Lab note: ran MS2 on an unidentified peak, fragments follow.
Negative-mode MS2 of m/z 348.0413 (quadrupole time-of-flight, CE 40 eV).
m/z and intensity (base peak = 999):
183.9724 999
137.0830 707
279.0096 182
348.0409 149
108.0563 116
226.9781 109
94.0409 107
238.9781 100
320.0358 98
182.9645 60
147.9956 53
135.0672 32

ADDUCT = [M-H]-
FORMULA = C15H13Cl2N5O
SMILES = O=C(c1[nH]c2ccc(Cl)cc2c1Cl)N1CCC(c2nnc[nH]2)C1
NAME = 3,5-dichloro-2-[3-(4H-1,2,4-triazol-3-yl)pyrrolidine-1-carbonyl]-1H-indole
